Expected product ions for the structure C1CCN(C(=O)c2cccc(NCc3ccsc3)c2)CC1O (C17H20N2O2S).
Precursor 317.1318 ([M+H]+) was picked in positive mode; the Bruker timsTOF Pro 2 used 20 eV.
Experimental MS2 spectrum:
  [84.081, 95]
  [97.012, 24]
  [216.049, 991]
  [218.046, 60]
  [299.121, 62]
  [317.132, 1000]
CCS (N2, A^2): 172.0
